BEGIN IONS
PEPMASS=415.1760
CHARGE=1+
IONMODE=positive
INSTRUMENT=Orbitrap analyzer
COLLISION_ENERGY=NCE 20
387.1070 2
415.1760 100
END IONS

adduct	[M+H]+
neutral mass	414.1692
formula	C24H22N4O3
